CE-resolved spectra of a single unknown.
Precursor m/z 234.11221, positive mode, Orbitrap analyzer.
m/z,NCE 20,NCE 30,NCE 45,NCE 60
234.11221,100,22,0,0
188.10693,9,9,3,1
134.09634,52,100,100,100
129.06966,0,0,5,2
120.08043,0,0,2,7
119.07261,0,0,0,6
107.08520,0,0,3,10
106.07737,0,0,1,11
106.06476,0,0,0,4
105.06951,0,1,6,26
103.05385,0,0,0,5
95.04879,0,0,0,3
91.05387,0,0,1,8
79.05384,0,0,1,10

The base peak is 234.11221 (C13H16NO3+) when the collision energy is low and 134.09634 (C9H12N+) when it is high.
1. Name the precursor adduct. [M+H]+
2. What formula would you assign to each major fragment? 134.09634 C9H12N+; 106.07737 C8H10+; 105.06951 C8H9+
3. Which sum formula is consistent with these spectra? C13H15NO3
4. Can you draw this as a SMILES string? C1(C(=O)O)CC(=O)N(c2ccc(C)c(C)c2)C1
